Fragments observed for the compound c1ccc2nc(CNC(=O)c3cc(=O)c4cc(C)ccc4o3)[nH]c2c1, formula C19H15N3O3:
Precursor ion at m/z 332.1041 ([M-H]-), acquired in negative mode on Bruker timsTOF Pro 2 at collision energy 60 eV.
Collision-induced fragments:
159.0449:999[C10H7O2-] 117.0463:633[C7H5N2-] 115.0559:327[C9H7-] 158.0355:154 91.0550:102 144.0577:35[C8H6N3-] 145.0405:23
